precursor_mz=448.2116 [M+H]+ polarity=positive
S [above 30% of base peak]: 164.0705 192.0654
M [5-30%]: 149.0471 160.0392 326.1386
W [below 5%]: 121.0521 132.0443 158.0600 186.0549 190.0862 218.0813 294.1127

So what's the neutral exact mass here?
447.2046
Top-ranked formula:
C27H29NO5
Give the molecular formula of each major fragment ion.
192.0654 C10H10NO3+; 164.0705 C9H10NO2+; 160.0392 C9H6NO2+
What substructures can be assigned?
ester; ketone; methoxy; benzene ring
Resolved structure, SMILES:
CCOc1ccc(C2C(C(=O)OC)=C(C)NC3=C2C(=O)CC(c2ccc(OC)cc2)C3)cc1
Library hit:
methyl 4-(4-ethoxyphenyl)-7-(4-methoxyphenyl)-2-methyl-5-oxo-1,4,5,6,7,8-hexahydroquinoline-3-carboxylate
Which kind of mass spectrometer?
Orbitrap ID-X
Collision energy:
NCE 60%
